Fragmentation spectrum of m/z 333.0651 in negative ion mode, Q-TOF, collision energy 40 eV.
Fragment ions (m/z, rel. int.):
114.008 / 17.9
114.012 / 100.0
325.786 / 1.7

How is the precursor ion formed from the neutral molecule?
[M-H]-
Neutral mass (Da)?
334.0720
Formulas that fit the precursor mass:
C16H15ClN2O4 (+1.0 ppm), C19H14ClF3 (-3.7 ppm), C10H10N10O2S (+4.4 ppm), C14H14ClF3N2O2 (+8.3 ppm), C13H14F3N2O3P (+8.9 ppm); 97 CHNOPSFCl formulas within 10 ppm
Elemental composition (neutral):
C16H15ClN2O4
What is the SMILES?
Cn1cc(Cl)cc1C(=O)NC(C(=O)O)c1ccc2c(c1)CCO2
What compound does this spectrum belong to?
2-[(4-chloro-1-methyl-1H-pyrrol-2-yl)formamido]-2-(2,3-dihydro-1-benzofuran-5-yl)acetic acid
